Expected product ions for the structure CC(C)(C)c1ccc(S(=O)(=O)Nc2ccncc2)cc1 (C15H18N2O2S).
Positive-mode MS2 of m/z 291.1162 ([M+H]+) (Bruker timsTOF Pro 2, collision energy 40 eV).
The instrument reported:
291.1166 23 C15H19N2O2S+
157.0071 20 C5H5N2O2S+
133.1018 43 C10H13+
107.0492 14
105.0701 36
94.0528 100 C5H6N2+
91.0545 26
67.0418 19
